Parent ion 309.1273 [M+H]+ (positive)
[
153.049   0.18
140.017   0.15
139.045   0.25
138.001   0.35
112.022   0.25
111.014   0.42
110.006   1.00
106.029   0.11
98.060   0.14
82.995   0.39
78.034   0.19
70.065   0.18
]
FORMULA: C15H20N2O3S
FRAGMENTS: 138.001 C6H4NOS+; 111.014 C5H5NS+; 110.006 C5H4NS+
DIAGNOSTIC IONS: 70.065 = pyrrolinium (proline/pyrrolidine immonium)
SMILES: CCOC(=O)C1CCCN1C(=O)c1ccnc(SCC)c1
INSTRUMENT: Bruker timsTOF Pro 2
COLLISION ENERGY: 60 eV
CCS: 174.0
